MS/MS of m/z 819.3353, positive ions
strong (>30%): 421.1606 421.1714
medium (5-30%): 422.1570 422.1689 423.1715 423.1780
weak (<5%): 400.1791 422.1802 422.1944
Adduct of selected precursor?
[2M+Na]+
Candidate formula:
C24H22N4O2
Instrument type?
Bruker timsTOF Pro 2
Collision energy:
60 eV
CCS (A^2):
289.5
